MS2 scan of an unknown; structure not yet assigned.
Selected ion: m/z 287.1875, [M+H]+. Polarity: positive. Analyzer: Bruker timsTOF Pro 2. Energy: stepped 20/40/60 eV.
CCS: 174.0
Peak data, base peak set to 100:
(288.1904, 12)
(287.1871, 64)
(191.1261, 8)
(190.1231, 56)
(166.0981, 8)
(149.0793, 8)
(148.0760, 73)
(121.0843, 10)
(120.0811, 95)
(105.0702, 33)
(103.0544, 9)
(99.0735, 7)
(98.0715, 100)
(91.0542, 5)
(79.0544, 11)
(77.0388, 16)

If [M+H]+ is correct, the neutral compound is 287.1875 - 1.0073 = 286.1802 Da.
Formula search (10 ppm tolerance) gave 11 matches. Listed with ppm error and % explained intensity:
C13H23FN4O2 -1.0 ppm, 59%
C16H22N4O +3.0 ppm, 90%
C9H19FN10 +8.4 ppm, 60%
Best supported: C16H22N4O, mass error +3.0 ppm, RDBE 8.
Assigned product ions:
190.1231 C12H16NO+, loss of C4H7N3
148.0760 C9H10NO+, loss of C7H13N3
120.0811 C8H10N+, loss of C8H13N3O
105.0702 C8H9+, loss of C8H14N4O
98.0715 C4H8N3+, loss of C12H15NO
We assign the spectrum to 3-(3,5-dimethyl-1H-1,2,4-triazol-1-yl)-N-(2,4-dimethylphenyl)butanamide, formula C16H22N4O, SMILES Cc1ccc(NC(=O)CC(C)n2nc(C)nc2C)c(C)c1.
